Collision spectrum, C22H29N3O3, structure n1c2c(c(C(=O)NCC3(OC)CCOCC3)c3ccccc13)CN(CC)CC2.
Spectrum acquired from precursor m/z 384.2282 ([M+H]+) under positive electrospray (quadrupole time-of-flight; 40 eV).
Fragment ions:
strong (>30%): 172.0767 239.1190 295.1452
medium (5-30%): 197.0720 198.0798 199.0871 265.1348 327.1715
